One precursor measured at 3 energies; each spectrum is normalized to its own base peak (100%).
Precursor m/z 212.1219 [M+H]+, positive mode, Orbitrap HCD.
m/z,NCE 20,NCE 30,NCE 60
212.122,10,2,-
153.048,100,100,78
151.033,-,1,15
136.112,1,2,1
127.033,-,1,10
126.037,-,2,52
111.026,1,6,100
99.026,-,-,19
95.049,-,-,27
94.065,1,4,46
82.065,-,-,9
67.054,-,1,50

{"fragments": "153.048 C7H9N2S+; 151.033 C7H7N2S+; 126.037 C6H8NS+; 67.054 C5H7+", "formula": "C10H17N3S", "class": "Amines", "smiles": "CCCNC1CCc2nc(N)sc2C1"}
